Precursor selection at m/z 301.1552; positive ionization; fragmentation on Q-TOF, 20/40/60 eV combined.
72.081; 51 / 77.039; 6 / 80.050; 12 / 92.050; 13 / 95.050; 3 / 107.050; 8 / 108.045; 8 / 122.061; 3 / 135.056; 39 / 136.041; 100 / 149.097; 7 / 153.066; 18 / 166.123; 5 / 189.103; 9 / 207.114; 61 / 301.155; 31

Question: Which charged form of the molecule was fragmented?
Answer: [M+H]+
Question: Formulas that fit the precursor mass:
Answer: C17H20N2O3 (+1.8 ppm), C11H21N6O2P (+5.2 ppm), C8H25N6O2PS (-6.0 ppm); 33 CHNOPSFCl formulas within 10 ppm
Question: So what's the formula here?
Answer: C17H20N2O3
Question: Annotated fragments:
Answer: 207.114 C11H15N2O2+; 136.041 C7H6NO2+; 72.081 C4H10N+
Question: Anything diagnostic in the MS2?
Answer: 77.039 = phenyl
Question: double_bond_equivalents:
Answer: 9
Question: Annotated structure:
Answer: Cc1cc(=O)c(C(=O)NC(C)C(C)Oc2ccccc2)c[nH]1
